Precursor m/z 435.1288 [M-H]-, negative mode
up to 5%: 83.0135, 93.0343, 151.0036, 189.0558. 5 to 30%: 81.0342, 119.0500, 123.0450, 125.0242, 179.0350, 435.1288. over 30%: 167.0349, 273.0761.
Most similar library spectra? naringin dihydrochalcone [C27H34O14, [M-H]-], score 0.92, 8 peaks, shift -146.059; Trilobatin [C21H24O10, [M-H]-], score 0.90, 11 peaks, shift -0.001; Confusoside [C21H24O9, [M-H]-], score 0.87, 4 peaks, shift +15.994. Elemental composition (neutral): C21H24O10. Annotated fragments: 273.0761 C15H13O5-; 167.0349 C8H7O4-; 125.0242 C6H5O3-; 123.0450 C7H7O2-; 81.0342 C5H5O-. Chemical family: Flavonoids / Flavonoid glycosides. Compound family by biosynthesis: Shikimates and Phenylpropanoids > Flavonoids > Chalcones. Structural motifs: ketone, phenol, alcohol, glycoside, benzene ring. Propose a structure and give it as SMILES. O=C(CCc1ccc(O)cc1)c1c(O)cc(O)cc1OC1OC(CO)C(O)C(O)C1O. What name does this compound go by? Phlorizin. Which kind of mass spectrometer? Orbitrap ID-X. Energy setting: NCE 15/20/60 merged.
